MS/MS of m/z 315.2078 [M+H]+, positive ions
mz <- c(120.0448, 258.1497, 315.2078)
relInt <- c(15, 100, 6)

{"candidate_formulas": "C14H29F3N2S (+0.5 ppm), C12H26N8S (+1.3 ppm), C19H26N2O2 (+3.5 ppm); 19 CHNOPSFCl formulas within 10 ppm", "formula": "C19H26N2O2", "smiles": "CC1(C)CCC(C(=O)Nc2ccc(C(=O)NC3CC3)cc2)CC1", "instrument": "Bruker timsTOF Pro 2", "collision_energy": "20 eV", "ccs": "191.5"}
